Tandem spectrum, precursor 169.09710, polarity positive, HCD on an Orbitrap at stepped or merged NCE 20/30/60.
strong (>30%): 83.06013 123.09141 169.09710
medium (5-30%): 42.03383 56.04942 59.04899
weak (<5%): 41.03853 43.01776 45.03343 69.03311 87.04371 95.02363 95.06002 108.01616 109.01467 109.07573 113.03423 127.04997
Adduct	[M+H]+
Formula	C8H12N2O2
Smiles	C(C)(C)(C(=O)O)n1ccc(C)n1
Name	2-methyl-2-(3-methyl-1H-pyrazol-1-yl)propanoic acid
